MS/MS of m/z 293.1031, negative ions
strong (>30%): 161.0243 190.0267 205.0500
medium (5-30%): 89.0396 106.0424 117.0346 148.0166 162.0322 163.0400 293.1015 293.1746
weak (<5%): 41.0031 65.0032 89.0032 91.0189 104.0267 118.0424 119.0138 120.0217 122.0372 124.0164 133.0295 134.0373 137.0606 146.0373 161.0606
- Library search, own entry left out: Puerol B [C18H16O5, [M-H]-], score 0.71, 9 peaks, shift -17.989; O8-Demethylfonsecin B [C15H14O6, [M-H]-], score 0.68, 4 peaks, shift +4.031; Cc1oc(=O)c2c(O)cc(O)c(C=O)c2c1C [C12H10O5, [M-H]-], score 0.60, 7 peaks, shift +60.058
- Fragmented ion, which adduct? [M-H]-
- Chemical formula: C15H18O6
- Best-matching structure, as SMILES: COc1cc(O)c2c(=O)oc(CC(O)CC(C)O)cc2c1
- Compound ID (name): 3-(2,4-dihydroxypentyl)-8-hydroxy-6-methoxyisochromen-1-one
- Instrument: Orbitrap ID-X, MSn scans merged into one pseudo-MS2
- Collision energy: merged NCE 20/40/45/60
